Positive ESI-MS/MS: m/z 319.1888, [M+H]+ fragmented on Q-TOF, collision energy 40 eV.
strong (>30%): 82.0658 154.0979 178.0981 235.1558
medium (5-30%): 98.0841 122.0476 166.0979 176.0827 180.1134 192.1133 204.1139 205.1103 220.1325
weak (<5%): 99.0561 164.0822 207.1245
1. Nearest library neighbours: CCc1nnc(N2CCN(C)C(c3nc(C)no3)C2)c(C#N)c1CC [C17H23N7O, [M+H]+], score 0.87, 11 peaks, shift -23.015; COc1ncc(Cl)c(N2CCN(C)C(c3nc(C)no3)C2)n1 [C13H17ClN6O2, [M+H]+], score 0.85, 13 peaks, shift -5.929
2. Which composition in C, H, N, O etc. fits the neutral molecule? C15H22N6O2
3. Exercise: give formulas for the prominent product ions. 235.1558 C12H19N4O+; 178.0981 C9H12N3O+; 82.0658 C5H8N+
4. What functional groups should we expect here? methoxy; tertiary amine; piperazine; pyrimidine
5. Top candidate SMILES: COc1nc(C)nc(N2CCN(C)C(c3nc(C)no3)C2)c1C
